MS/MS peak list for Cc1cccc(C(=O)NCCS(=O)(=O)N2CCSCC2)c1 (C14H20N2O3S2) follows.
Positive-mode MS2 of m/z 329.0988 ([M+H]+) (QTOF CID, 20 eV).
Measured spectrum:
strong (>30%): 226.0544 [C10H12NO3S+]
medium (5-30%): 104.0530 [C4H10NS+] 119.0500 [C8H7O+]
weak (<5%): 155.1183 162.0939 227.0514 228.0458
